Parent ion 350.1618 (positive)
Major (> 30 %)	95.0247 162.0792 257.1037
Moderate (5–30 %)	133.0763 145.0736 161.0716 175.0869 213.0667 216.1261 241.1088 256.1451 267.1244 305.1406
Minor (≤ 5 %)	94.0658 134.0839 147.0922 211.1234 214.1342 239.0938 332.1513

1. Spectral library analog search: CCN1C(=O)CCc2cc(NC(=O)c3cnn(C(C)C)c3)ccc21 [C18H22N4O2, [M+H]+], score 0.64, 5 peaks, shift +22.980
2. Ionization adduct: [M+H]+
3. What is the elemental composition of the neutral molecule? C19H19N5O2
4. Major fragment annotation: 305.1406 C18H17N4O+, 267.1244 C15H15N4O+, 257.1037 C13H13N4O2+, 256.1451 C15H18N3O+, 241.1088 C13H13N4O+, 175.0869 C10H11N2O+, 161.0716 C9H9N2O+, 95.0247 C4H3N2O+
5. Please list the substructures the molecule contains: amide, lactam, nitrile, benzene ring, pyrazole
6. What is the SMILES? N#CCC1(CN2C(=O)CCc3cc(NC(=O)c4cn[nH]c4)ccc32)CC1
7. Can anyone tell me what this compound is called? N-(1-{[1-(cyanomethyl)cyclopropyl]methyl}-2-oxo-1,2,3,4-tetrahydroquinolin-6-yl)-1H-pyrazole-4-carboxamide
8. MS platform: Bruker timsTOF Pro 2
9. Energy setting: 40 eV
10. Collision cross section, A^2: 183.3
